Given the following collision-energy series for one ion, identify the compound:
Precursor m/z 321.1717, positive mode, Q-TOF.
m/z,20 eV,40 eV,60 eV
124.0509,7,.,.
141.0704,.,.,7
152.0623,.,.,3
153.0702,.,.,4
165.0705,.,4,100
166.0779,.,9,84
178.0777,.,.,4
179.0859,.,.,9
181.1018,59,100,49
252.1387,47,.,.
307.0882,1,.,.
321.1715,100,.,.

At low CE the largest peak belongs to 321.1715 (C19H21N4O+); by high CE, 165.0705 (C13H9+) is largest.
ADDUCT	[M+H]+
FRAGMENTS	252.1387 C17H18NO+, 181.1018 C14H13+, 166.0779 C13H10+, 165.0705 C13H9+
FORMULA	C19H20N4O
SMILES	Cc1cccc(-c2cccc(CNC(=O)CCn3cncn3)c2)c1
